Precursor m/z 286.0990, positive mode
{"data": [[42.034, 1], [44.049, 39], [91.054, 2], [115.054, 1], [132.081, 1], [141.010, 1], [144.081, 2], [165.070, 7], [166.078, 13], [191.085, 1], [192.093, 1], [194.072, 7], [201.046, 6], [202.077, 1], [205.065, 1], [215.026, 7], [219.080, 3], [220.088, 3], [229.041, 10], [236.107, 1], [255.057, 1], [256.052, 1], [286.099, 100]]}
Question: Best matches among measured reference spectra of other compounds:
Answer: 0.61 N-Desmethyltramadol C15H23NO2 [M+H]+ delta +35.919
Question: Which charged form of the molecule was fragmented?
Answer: [M+H]+
Question: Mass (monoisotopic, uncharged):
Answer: 285.0920
Question: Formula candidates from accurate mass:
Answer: C17H16ClNO (-1.1 ppm), C9H20ClN3O3S (+1.2 ppm), C15H12FN3O2 (+1.3 ppm), C12H16ClF4N (+3.4 ppm), C7H16FN5O4S (+3.6 ppm); 15 CHNOPSFCl formulas within 5 ppm
Question: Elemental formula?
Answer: C17H16ClNO
Question: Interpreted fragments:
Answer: 229.041 C14H10ClO+; 166.078 C13H10+; 44.049 C2H6N+
Question: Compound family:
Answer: Organoheterocyclic compounds > Benzoxepines > Dibenzoxepines
Question: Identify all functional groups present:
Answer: tertiary amine, benzene ring, pyrrolidine, aryl chloride
Question: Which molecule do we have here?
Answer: Asenapine
Question: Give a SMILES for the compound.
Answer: CN1CC2c3ccccc3Oc3ccc(Cl)cc3C2C1
Question: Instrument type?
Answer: Orbitrap ID-X
Question: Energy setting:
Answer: NCE 20/45/60 merged
